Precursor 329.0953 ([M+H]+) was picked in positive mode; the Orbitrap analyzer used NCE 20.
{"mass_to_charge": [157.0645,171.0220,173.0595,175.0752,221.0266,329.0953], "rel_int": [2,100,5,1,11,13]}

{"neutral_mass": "328.0882", "candidate_formulas": "C15H18F2N2S2 (+0.2 ppm), C17H16N2O3S (-0.4 ppm), C11H17N6O2PS (+2.7 ppm); 40 CHNOPSFCl formulas within 5 ppm", "formula": "C17H16N2O3S", "precursor_ion": "C17H17N2O3S+", "smiles": "COc1ccc(S(=O)(=O)NCc2ccccn2)c2ccccc12"}
